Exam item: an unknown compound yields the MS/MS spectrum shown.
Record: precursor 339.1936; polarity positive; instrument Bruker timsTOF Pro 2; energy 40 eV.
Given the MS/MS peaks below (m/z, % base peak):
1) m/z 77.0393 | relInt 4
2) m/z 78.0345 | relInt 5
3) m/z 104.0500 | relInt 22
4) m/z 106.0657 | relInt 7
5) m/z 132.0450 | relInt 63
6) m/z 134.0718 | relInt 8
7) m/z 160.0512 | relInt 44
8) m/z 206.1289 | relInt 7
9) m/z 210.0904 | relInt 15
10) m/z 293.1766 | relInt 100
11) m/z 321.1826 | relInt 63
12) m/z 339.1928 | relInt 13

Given [M+H]+, one obtains M = 339.1936 - 1.0073 = 338.1863 Da.
10 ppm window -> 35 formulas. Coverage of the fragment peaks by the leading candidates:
C15H31FN2OS2 +0.4 ppm, 48%
C18H22N6O +2.4 ppm, 63%
C10H23F5N6O +2.9 ppm, 48%
C14H27FN2O6 +3.0 ppm, 53%
With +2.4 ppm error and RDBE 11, C18H22N6O fits the fragments better than the alternatives.
Annotated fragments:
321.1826 C18H21N6+, loss of water (H2O)
206.1289 C11H16N3O+, loss of C7H7N3
160.0512 C8H6N3O+, loss of C10H17N3
134.0718 C7H8N3+, loss of C11H15N3O
106.0657 C7H8N+, loss of C11H15N5O
104.0500 C7H6N+, loss of C11H17N5O
78.0345 C5H4N+, loss of C13H19N5O
77.0393 C6H5+, loss of C12H18N6O; phenyl
Cleavage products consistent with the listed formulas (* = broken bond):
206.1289 *C(=O)Nc1cc(CC2CCCCC2)n[nH]1
160.0512 *C(=O)c1ccc2nnn(C)c2c1
134.0718 *c1ccc2nnn(C)c2c1
What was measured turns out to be Cn1nnc2ccc(C(=O)Nc3cc(CC4CCCCC4)n[nH]3)cc21, i.e. C18H22N6O.
